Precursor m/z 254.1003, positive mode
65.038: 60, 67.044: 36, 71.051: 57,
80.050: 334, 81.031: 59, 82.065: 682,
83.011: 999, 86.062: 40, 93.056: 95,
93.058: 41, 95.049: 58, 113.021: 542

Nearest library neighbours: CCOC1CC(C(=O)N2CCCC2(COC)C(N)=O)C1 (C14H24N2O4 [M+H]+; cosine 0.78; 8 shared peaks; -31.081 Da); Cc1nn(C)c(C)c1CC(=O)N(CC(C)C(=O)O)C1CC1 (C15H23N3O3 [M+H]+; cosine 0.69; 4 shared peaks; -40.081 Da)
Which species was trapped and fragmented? [M+H-CH3OH]+
Possible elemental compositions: C11H18F3NO4 (+1.6 ppm), C7H17F2N7OS (+3.2 ppm), C9H16ClN9 (-8.7 ppm), C17H16FNO2 (+9.6 ppm); 24 CHNOPSFCl formulas within 10 ppm
Formula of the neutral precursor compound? C11H18F3NO4
The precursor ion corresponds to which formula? C10H15F3NO3+
For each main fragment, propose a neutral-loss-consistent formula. 113.021 C3H4F3O+; 95.049 C6H7O+; 86.062 C4H8NO+; 83.011 C2H2F3+; 82.065 C5H8N+; 80.050 C5H6N+; 65.038 C5H5+
Inferred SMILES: COCC1CC(OC)CN1C(=O)COCC(F)(F)F
Name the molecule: 1-[(2S,4S)-4-methoxy-2-(methoxymethyl)pyrrolidin-1-yl]-2-(2,2,2-trifluoroethoxy)ethan-1-one
Instrument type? Bruker timsTOF Pro 2
CE: 60 eV
CCS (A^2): 144.0
